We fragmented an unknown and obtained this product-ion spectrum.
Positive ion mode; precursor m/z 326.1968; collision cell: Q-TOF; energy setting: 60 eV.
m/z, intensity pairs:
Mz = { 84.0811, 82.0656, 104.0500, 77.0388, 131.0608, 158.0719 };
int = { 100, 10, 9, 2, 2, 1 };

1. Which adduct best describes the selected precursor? [M+H]+
2. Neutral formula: C18H23N5O
3. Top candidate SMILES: CN1CCCC1C(=O)N(Cc1ccc(-n2cncn2)cc1)C1CC1
